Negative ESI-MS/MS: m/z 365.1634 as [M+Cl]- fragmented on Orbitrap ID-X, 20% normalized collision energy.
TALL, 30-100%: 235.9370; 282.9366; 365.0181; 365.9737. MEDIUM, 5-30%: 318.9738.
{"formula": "C19H26N2O3", "rdbe": "8"}
